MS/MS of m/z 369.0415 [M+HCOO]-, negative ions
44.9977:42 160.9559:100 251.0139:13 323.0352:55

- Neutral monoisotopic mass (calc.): 324.0432
- Determine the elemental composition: C15H14Cl2N2O2
- What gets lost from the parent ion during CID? CH2O2 (formic acid from the adduct) to 323.0352
- 2D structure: CC(Oc1ccc(Cl)cc1Cl)C(=O)NCc1ccncc1
- Instrument: Orbitrap ID-X
- Which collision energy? 20% (normalized)
